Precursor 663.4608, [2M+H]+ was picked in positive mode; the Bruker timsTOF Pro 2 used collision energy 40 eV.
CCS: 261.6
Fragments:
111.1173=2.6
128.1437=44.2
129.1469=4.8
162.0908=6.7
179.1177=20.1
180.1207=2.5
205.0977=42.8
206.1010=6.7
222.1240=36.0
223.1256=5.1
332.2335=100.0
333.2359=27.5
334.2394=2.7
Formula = C19H29N3O2
Fragments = 332.2335 C19H30N3O2+, 205.0977 C11H13N2O2+, 128.1437 C8H18N+
Groups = amide; urea; benzene ring
Smiles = CC(=O)Nc1ccc(CCNC(=O)NC2CC(C)CC(C)C2)cc1
